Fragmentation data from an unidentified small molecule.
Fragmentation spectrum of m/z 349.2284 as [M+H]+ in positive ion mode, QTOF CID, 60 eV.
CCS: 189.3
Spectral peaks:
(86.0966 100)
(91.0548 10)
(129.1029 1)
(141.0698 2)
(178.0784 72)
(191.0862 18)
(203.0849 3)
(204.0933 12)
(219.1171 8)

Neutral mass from [M+H]+: 349.2284 - 1.0073 = 348.2211 Da.
19 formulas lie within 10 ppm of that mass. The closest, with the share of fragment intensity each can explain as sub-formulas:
C23H28N2O +2.8 ppm, 100%
C13H26F2N8O +3.9 ppm, 95%
C16H25FN8 +7.2 ppm, 90%
The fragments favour C23H28N2O (+2.8 ppm; RDBE 11).
Can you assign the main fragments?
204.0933 C16H12+, loss of C7H17N2O
191.0862 C15H11+, loss of C8H18N2O
178.0784 C14H10+, loss of C9H19N2O
91.0548 C7H7+, loss of C16H22N2O; benzyl/tropylium
86.0966 C5H12N+, loss of C18H17NO
Give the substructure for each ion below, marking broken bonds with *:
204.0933 *C1CC2c3ccccc3C1c1ccccc12
191.0862 *CC1c2ccccc2C(*)c2ccccc21
178.0784 *C1c2ccccc2C(*)c2ccccc21
86.0966 *CN(C)C(C)C
The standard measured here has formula C23H28N2O and structure CC(C)N(C)CC(=O)NCC1CC2c3ccccc3C1c1ccccc12.
